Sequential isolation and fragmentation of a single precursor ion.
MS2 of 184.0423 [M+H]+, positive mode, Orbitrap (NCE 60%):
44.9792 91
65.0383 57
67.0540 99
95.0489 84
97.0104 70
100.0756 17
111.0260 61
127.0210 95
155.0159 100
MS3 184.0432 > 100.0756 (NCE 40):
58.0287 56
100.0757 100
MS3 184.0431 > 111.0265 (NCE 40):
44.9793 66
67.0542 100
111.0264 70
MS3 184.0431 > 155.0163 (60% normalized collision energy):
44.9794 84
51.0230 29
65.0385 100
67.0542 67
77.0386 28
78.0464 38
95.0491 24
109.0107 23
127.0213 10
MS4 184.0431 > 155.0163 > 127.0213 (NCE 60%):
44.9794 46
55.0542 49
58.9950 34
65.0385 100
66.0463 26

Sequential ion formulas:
C8H10NO2S+ -(C2H3NO2)-> C6H7S+
C8H10NO2S+ -(CH3N)-> C7H7O2S+ -(CO)-> C6H7OS+
1. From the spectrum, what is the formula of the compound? C8H9NO2S
2. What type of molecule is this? Thienopyridines
3. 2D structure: O=C(O)c1cc2c(s1)CCNC2
4. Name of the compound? 4,5,6,7-tetrahydrothieno[3,2-c]pyridine-2-carboxylic acid
